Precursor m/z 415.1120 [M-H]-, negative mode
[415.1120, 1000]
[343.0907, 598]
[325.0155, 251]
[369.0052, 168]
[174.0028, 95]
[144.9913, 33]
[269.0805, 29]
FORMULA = C21H21FN2O4S
NAME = Ramatroban
SMILES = C(=O)(O)CCn1c2c(c3ccccc31)CC(NS(=O)(=O)c1ccc(F)cc1)CC2
INSTRUMENT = Orbitrap ID-X
COLLISION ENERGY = NCE 20%
